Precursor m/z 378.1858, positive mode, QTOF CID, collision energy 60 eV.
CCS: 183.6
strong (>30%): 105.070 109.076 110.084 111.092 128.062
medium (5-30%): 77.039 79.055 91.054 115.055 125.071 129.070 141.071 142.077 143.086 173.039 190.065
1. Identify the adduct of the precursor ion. [M+H]+
2. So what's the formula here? C19H27N3O3S
3. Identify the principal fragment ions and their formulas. 128.062 C10H8+, 111.092 C6H11N2+, 110.084 C6H10N2+, 109.076 C6H9N2+, 105.070 C8H9+
4. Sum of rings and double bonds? 8
5. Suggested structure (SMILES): Cc1ccccc1C1(CNS(=O)(=O)c2c(C)nn(C)c2C)CCOCC1
